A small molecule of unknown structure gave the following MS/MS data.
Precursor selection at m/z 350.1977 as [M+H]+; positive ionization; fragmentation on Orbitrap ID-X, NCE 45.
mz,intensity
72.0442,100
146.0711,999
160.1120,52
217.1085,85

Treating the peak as [M+H]+ leaves a neutral of 350.1977 - 1.0073 = 349.1904 Da.
At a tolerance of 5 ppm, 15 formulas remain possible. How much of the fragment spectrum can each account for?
C20H23N5O +0.5 ppm, 100%
C17H24FN5O2 -2.8 ppm, 100%
C18H28N3O2P -4.3 ppm, 93%
C19H28ClN3O -4.8 ppm, 93%
Tie-break: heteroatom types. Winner C20H23N5O (+0.5 ppm, RDBE 12); runner-up C17H24FN5O2 needs more element kinds.
Here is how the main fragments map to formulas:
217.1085 C11H13N4O+, loss of C9H11N
160.1120 C11H14N+, loss of C9H10N4O
146.0711 C8H8N3+, loss of C12H16N2O
72.0442 C3H6NO+, loss of C17H18N4
Likely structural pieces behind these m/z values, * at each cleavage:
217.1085 *CCNC(=O)Cn1ncc2cc(C)cnc21
160.1120 *CCN1CCc2ccccc2C1
146.0711 *Cn1ncc2cc(C)cnc21
The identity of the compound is Cc1cnc2c(cnn2CC(=O)NCCN2CCc3ccccc3C2)c1, formula C20H23N5O.
